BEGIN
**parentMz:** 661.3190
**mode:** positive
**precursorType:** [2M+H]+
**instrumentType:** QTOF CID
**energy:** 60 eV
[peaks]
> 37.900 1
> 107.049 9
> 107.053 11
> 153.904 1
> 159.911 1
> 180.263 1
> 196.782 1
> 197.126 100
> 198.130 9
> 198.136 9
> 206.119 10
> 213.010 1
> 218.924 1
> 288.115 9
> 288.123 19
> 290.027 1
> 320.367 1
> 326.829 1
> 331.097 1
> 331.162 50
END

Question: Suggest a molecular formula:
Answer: C16H21F3N2O2
Question: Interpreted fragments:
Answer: 197.126 C8H16F3N2+; 107.049 C7H7O+
Question: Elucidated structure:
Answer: CC1CN(CC(F)(F)F)CCN(C(=O)Cc2cccc(O)c2)C1
